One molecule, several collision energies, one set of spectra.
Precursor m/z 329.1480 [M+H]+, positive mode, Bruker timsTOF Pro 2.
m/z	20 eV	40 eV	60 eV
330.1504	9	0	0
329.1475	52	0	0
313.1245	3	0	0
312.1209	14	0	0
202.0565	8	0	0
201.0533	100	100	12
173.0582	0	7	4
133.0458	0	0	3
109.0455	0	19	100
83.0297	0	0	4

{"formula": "C16H19F3N2O2", "smiles": "CC1CN(C(=O)c2ccc(CCC(F)(F)F)cc2)CC1C(N)=O"}
